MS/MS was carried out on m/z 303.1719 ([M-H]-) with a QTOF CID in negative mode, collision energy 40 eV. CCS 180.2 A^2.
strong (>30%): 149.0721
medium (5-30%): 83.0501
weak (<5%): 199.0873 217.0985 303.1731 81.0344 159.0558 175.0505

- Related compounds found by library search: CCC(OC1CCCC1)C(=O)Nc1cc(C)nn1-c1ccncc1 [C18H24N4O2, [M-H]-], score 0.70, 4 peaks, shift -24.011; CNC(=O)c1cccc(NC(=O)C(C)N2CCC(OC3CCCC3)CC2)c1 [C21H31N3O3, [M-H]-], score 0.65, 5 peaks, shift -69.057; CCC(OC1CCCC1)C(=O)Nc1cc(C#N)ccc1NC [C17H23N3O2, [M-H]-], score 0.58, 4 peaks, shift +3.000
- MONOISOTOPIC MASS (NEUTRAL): 304.1787
- Possible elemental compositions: C17H24N2O3 (+1.6 ppm), C15H29O4P (-3.8 ppm), C17H24F4 (-7.4 ppm), C17H27ClF2 (+7.4 ppm); 15 CHNOPSFCl formulas within 10 ppm
- Formula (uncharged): C17H24N2O3
- Annotated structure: CCC(OC1CCCC1)C(=O)Nc1cc(C(N)=O)ccc1C
